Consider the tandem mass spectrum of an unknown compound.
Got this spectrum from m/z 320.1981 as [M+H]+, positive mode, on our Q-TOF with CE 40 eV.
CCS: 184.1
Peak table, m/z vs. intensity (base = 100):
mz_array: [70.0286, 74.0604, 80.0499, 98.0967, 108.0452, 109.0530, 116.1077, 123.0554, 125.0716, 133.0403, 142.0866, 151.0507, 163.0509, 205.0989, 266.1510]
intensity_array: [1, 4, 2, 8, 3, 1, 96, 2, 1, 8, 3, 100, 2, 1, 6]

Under [M+H]+, neutral M equals 320.1981 - 1.0073 = 319.1908 Da.
18 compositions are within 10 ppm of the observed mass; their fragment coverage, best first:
C17H25N3O3 +3.9 ppm, 100%
C10H25N9OS +1.7 ppm, 97%
C12H26ClN7O +6.5 ppm, 95%
Looks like C17H25N3O3 is the answer: fragments fit, +3.9 ppm, RDBE 7.
Main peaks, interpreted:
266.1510 C13H20N3O3+, loss of C4H6
151.0507 C7H7N2O2+, loss of C10H19NO
133.0403 C7H5N2O+, loss of C10H21NO2
116.1077 C6H14NO+, loss of C11H12N2O2
98.0967 C6H12N+, loss of C11H14N2O3
74.0604 C3H8NO+, loss of C14H18N2O2
Fragment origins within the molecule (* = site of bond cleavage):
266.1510 *Oc1cc(CNC(=O)N2CCOC(CC)C2)ccn1
151.0507 *Oc1cc(CNC(*)=O)ccn1
133.0403 *C(=O)NCc1ccnc(*)c1
116.1077 *N1CCOC(CC)C1
Annotated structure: N-{[2-(cyclopropylmethoxy)pyridin-4-yl]methyl}-2-ethylmorpholine-4-carboxamide (C17H25N3O3), CCC1CN(C(=O)NCc2ccnc(OCC3CC3)c2)CCO1
